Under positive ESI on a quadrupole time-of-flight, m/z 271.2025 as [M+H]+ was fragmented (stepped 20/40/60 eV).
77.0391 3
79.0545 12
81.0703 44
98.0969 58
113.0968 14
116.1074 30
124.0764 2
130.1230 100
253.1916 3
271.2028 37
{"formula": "C14H26N2O3", "fragments": "130.1230 C7H16NO+, 98.0969 C6H12N+, 81.0703 C6H9+", "smiles": "C1CC(NC(=O)NCC2CCC(O)C2)CC(OC)C1"}
